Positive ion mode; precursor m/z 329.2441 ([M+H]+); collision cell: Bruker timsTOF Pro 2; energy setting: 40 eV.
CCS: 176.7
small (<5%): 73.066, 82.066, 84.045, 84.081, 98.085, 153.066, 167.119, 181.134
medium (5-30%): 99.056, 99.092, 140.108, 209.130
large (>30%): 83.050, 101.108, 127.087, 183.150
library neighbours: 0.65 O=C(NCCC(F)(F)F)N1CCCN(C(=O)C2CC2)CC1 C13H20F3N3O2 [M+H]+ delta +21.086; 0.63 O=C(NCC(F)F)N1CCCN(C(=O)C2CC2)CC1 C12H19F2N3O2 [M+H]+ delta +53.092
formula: C17H32N2O4
rdbe: 3
smiles: C(C(=O)N1CCCN(C(=O)CC(C)(C)OC)CC1)C(C)(C)OC
